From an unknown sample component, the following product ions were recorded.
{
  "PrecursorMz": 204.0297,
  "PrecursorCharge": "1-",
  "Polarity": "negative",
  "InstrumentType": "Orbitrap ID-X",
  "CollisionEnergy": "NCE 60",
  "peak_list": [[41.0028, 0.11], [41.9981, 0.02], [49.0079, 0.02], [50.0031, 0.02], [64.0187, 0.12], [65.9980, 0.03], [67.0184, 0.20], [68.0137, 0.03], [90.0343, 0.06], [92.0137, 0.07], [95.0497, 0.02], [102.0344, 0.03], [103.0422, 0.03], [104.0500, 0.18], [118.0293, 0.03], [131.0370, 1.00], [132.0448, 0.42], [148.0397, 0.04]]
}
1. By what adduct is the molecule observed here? [M-H]-
2. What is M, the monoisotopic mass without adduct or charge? 205.0375
3. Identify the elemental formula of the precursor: C10H6NO4-
4. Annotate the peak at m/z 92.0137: C5H2NO-
5. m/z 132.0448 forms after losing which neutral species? C2O3
6. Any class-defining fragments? 41.9981 = cyanate
7. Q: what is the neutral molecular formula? C10H7NO4
8. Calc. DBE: 8
9. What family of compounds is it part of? Organoheterocyclic compounds > Pyridines and derivatives
10. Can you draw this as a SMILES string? O=C(O)c1ccc(-c2ccco2)[nH]c1=O
